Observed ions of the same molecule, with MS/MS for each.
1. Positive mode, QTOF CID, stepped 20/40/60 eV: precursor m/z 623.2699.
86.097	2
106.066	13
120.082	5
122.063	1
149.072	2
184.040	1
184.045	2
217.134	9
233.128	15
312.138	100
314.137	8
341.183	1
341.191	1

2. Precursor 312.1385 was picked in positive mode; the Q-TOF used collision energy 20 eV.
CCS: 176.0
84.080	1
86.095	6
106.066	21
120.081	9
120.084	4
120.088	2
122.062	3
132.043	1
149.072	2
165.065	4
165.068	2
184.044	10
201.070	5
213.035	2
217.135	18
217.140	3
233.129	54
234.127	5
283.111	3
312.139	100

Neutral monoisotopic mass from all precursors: 311.1313 from 623.2699 as [2M+H]+, 311.1312 from 312.1385 as [M+H]+.
Give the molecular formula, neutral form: C14H21N3O3S. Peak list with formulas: from the [2M+H]+ precursor, 312.138 C14H22N3O3S+; 217.134 C13H17N2O+; 106.066 C7H8N+. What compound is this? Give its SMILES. CNS(=O)(=O)c1ccc(CNC(=O)NCC2CCC2)cc1.
